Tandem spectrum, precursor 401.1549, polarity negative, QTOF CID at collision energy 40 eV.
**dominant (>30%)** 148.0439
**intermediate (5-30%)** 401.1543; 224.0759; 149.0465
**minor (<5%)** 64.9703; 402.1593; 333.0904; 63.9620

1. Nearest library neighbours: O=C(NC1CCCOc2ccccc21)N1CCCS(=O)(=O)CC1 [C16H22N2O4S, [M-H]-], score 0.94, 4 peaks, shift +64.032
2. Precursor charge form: [M-H]-
3. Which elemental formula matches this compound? C21H26N2O4S
4. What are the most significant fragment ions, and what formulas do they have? 224.0759 C11H14NO2S-, 148.0439 C5H10NO2S-
5. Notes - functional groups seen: amide, methoxy, sulfonamide, benzene ring
6. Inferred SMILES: COCc1cccc(CNC(=O)c2cccc(S(=O)(=O)NC3CCCC3)c2)c1
